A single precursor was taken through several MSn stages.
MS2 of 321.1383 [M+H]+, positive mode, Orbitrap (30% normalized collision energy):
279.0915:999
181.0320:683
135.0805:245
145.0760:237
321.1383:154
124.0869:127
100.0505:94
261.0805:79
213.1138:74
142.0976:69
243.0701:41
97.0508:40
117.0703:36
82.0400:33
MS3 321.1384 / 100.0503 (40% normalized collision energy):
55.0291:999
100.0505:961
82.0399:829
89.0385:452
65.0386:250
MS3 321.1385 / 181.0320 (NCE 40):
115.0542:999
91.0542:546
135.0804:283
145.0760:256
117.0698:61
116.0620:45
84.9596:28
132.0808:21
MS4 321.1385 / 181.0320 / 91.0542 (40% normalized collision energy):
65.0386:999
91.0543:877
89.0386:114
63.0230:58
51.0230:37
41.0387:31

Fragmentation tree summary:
C15H21N4O2S+, minus C6H12N4 gives C9H9O2S+, minus C2H2O2S gives C7H7+
FORMULA	C15H20N4O2S
SMILES	CC(C)n1ncnc1CNS(=O)(=O)c1ccc2c(c1)CCC2
